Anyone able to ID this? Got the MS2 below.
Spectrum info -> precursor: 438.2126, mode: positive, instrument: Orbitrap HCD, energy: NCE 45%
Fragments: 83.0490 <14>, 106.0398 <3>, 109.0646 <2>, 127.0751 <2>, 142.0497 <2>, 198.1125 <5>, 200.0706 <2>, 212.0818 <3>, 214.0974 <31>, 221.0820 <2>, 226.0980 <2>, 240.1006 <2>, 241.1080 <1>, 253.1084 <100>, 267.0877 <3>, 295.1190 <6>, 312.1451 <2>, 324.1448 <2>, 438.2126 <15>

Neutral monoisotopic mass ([M+H]+): 438.2126 - 1.0073 = 437.2053 Da
63 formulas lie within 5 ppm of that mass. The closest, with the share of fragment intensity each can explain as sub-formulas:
C17H28N9O3P +0.1 ppm, 94%
C23H35NO3S2 -1.2 ppm, 79%
C21H29F2N5OS -1.7 ppm, 95%
C23H27N5O4 -2.2 ppm, 100%
C13H31ClF3N9S -2.4 ppm, 80%
Under C23H27N5O4, m/z 127.0751 reads as C7H11O2+; under C21H29F2N5OS it has no valid formula.
Taking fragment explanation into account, C23H27N5O4 ranks highest (-2.2 ppm; RDBE 13).
Explained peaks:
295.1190 C16H15N4O2+, loss of C7H13NO2
253.1084 C14H13N4O+, loss of C9H15NO3
212.0818 C12H10N3O+, loss of C11H18N2O3
198.1125 C10H16NO3+, loss of C13H12N4O
83.0490 C5H7O+, loss of C18H21N5O3
Fragment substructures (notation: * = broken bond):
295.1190 *C(=O)CCNc1c(-c2ccc(OC)cc2)nc2cnccn12
253.1084 *CNc1c(-c2ccc(OC)cc2)nc2cnccn12
212.0818 *Oc1ccc(-c2nc3cnccn3c2*)cc1
198.1125 *CCC(=O)N1CCC2(CC1)OCCO2
What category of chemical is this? Azoles
Answer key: 1-{1,4-DIOXA-8-AZASPIRO[4.5]DECAN-8-YL}-3-{[2-(4-METHOXYPHENYL)IMIDAZO[1,2-A]PYRAZIN-3-YL]AMINO}PROPAN-1-ONE (C23H27N5O4); SMILES COc1ccc(-c2nc3cnccn3c2NCCC(=O)N2CCC3(CC2)OCCO3)cc1
